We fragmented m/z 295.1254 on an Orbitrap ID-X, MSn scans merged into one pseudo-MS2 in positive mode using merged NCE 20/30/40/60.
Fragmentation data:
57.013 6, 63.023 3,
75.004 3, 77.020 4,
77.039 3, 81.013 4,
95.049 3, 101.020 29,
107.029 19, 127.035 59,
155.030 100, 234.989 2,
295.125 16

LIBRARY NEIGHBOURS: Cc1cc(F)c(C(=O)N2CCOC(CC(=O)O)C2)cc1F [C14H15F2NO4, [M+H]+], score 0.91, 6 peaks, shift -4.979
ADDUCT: [M+H]+
FORMULA: C15H16F2N2O2
GROUPS: amide; lactam; benzene ring; piperazine; aryl fluoride
SMILES: Cc1cc(F)c(C(=O)N2CCN3C(=O)CCC3C2)cc1F
